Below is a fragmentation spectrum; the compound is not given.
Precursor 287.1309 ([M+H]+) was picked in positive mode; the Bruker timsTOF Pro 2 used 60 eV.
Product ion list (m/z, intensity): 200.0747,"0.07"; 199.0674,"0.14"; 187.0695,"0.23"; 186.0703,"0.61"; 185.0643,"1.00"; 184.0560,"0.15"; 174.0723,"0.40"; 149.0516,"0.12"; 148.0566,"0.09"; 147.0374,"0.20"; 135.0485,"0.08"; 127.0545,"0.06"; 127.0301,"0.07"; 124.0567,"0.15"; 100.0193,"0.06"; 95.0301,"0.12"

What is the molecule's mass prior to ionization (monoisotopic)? 286.1230
MS2 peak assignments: 186.0703 C12H9FN+; 185.0643 C12H8FN+; 174.0723 C11H9FN+
Lost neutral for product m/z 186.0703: C3H7N3O
Formula: C15H15FN4O
Name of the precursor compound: 2-fluoro-6-[4-(3-methyl-1,2,4-oxadiazol-5-yl)piperidin-1-yl]benzonitrile
In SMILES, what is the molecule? Cc1noc(C2CCN(c3cccc(F)c3C#N)CC2)n1
